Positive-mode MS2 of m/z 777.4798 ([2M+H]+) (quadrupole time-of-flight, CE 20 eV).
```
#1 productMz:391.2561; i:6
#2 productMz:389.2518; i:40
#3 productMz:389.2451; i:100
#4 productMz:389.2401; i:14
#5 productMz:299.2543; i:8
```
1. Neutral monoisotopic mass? 388.2362
2. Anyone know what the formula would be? C22H32N2O4
3. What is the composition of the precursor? C44H65N4O8+
